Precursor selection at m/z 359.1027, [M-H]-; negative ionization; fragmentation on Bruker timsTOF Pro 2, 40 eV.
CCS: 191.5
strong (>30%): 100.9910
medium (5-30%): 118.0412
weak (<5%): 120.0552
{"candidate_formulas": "C16H17ClN6O2 (-0.5 ppm), C18H20ClF3O2 (-1.2 ppm), C13H17F5N2O4 (-2.4 ppm), C16H22ClFN2O2S (+7.0 ppm), C24H15F3 (-7.2 ppm); 107 CHNOPSFCl formulas within 10 ppm", "formula": "C16H17ClN6O2", "fragments": "118.0412 C6H4N3-; 100.9910 C3H2ClN2-", "groups": "amide, alcohol, imidazole, pyrazole, pyrimidine, aryl chloride", "smiles": "O=C(NC1CC(Cn2cc(Cl)cn2)CC1O)c1ccn2ccnc2n1"}
